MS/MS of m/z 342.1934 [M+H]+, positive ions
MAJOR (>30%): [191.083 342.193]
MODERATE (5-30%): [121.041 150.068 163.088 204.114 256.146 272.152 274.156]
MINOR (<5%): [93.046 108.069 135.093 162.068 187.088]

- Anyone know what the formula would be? C18H23N5O2
- Give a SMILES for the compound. CC(C)C(=O)Nc1cc(C(=O)N2CCC(n3ccnc3)CC2)ccn1
- Which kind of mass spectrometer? Bruker timsTOF Pro 2
- Which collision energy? 20/40/60 eV combined
- CCS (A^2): 178.6
